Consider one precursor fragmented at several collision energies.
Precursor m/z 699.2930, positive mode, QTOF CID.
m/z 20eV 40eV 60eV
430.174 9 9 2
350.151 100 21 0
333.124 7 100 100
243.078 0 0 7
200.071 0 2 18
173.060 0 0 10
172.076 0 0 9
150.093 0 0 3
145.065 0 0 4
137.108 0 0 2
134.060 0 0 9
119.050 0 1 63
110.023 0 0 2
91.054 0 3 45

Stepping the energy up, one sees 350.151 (C20H20N3O3+) lose its lead to 333.124 (C20H17N2O3+).
adduct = [2M+H]+
fragments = 350.151 C20H20N3O3+, 333.124 C20H17N2O3+, 200.071 C12H10NO2+, 119.050 C8H7O+, 91.054 C7H7+
formula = C20H19N3O3
smiles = C(c1cccc(C(N)=O)c1)N(Cc1ccccc1)C(=O)c1ocnc1C
